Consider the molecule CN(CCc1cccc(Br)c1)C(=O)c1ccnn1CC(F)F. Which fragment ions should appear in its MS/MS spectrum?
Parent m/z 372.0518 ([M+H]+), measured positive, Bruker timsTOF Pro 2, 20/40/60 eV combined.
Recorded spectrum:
+, up to 5%: 78.048. ++, 5 to 30%: 103.056	139.031 [C6H4FN2O+]	159.037 [C6H5F2N2O+]	182.981	352.045 [C15H16BrFN3O+]. +++, over 30%: 104.063	372.052 [C15H17BrF2N3O+].
CCS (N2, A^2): 166.1
